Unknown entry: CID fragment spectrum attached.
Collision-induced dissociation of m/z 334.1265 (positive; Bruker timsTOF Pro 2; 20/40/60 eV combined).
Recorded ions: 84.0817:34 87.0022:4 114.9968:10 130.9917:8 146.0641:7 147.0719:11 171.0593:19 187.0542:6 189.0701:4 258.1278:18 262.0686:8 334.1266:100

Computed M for [M+H]+: 334.1265 - 1.0073 = 333.1192
61 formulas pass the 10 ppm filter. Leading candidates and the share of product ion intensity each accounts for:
C8H18F3N7O2S -0.8 ppm, 65%
C11H17F2N7OS +2.7 ppm, 65%
C13H23N3O3S2 +3.4 ppm, 71%
Fragments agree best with C13H23N3O3S2, which has 4 rings plus double bonds and a +3.4 ppm error.
Fragment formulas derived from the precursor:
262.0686 C9H16N3O2S2+, loss of C4H8O
258.1278 C11H20N3O2S+, loss of C2H4OS
171.0593 C7H11N2OS+, loss of C6H13NO2S
147.0719 C6H13NOS+, loss of C7H11N2O2S
130.9917 C3H3N2O2S+, loss of C10H21NOS
114.9968 C3H3N2OS+, loss of C10H21NO2S
84.0817 C5H10N+, loss of C8H14N2O3S2
The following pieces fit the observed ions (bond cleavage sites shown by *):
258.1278 *N(CC(*)(C)C)S(=O)(=O)c1cn(C(C)CC)cn1
147.0719 *N1CCS(=O)C(C)(C)C1
130.9917 *n1cnc(S(*)(=O)=O)c1
Result: 4-{[1-(butan-2-yl)-1H-imidazol-4-yl]sulfonyl}-2,2-dimethyl-1lambda4-thiomorpholin-1-one | C13H23N3O3S2 | CCC(C)n1cnc(S(=O)(=O)N2CCS(=O)C(C)(C)C2)c1
